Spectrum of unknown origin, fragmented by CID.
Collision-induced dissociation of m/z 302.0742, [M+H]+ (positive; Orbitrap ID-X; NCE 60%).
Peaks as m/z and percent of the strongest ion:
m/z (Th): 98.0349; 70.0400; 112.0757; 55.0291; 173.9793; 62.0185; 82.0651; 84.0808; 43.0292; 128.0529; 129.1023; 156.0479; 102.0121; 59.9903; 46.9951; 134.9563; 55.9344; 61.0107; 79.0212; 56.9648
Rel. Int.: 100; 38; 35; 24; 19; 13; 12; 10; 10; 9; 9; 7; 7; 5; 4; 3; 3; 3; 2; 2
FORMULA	C10H15N5O2S2
SMILES	NC(=O)C1CCN(C(=O)CSc2nnc(N)s2)CC1
